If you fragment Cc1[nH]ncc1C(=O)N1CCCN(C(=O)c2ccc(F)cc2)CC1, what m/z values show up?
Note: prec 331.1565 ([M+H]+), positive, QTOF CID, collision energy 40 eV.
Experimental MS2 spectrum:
95.0300; 2 "C6H4F+",
109.0402; 100 "C5H5N2O+",
123.0248; 42 "C7H4FO+",
180.0827; 13 "C10H11FNO+",
223.1256; 8 "C12H16FN2O+"
CCS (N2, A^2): 172.9
